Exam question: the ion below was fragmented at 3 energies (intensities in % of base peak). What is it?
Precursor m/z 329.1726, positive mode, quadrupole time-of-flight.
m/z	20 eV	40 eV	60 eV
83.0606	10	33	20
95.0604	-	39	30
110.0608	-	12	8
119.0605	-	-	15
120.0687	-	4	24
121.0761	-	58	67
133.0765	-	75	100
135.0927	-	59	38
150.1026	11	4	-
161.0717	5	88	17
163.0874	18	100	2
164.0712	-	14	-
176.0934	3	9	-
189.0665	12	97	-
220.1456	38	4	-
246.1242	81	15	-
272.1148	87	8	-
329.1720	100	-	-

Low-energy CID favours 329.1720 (C16H21N6O2+), whereas high-energy CID favours 133.0765 (C8H9N2+).
Q: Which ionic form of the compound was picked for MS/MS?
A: [M+H]+
Q: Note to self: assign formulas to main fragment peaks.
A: 272.1148 C13H14N5O2+; 246.1242 C13H16N3O2+; 220.1456 C12H18N3O+; 189.0665 C10H9N2O2+; 164.0712 C9H10NO2+; 163.0874 C9H11N2O+; 161.0717 C9H9N2O+; 150.1026 C8H12N3+
Q: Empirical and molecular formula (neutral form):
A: C16H20N6O2
Q: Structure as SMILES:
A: Cn1ccnc1C1C(C(=O)Nc2cn[nH]c2)CCC(=O)N1C1CC1
Q: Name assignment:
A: (2S,3S)-1-cyclopropyl-2-(1-methyl-1H-imidazol-2-yl)-6-oxo-N-(1H-pyrazol-4-yl)piperidine-3-carboxamide
